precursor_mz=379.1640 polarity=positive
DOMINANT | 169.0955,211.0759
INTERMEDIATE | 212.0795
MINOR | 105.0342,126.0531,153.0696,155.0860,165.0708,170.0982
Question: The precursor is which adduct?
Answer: [M+H]+
Question: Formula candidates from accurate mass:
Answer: C20H21F3N2O2 (+3.2 ppm), C16H28Cl2N4O2 (-5.8 ppm), C15H24F2N4O3S (+7.9 ppm), C21H27ClO4 (-8.1 ppm), C26H19FN2 (+9.2 ppm); 100 CHNOPSFCl formulas within 10 ppm
Question: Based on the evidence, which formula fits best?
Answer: C20H21F3N2O2
Question: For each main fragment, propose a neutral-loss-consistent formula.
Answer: 211.0759 C14H11O2+; 169.0955 C6H12F3N2+
Question: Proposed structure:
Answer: O=C(c1cc(Cc2ccccc2)ccc1O)N1CCN(CC(F)(F)F)CC1
Question: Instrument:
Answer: Bruker timsTOF Pro 2
Question: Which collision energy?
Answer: 40 eV
Question: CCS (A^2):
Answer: 185.3
